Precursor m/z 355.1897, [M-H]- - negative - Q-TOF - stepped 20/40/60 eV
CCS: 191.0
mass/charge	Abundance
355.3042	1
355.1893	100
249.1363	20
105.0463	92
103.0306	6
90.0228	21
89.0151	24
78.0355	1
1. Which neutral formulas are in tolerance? C18H24N6O2 (+2.5 ppm), C10H28N8O4S (+4.4 ppm), C10H29ClN10S (-4.5 ppm), C22H28O4 (-5.0 ppm); 47 CHNOPSFCl formulas within 10 ppm
2. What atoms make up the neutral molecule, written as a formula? C18H24N6O2
3. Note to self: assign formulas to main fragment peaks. 249.1363 C12H17N4O2-; 105.0463 C6H5N2-; 103.0306 C6H3N2-; 90.0228 C5H2N2-; 89.0151 C5HN2-
4. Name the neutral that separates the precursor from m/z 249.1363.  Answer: C6H6N2
5. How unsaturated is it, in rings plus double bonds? 10
6. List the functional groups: amide, nitrile
7. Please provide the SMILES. Cn1c(C#N)ccc1C(=O)NC1CCCCC1Cc1nn(C)c(=O)n1C
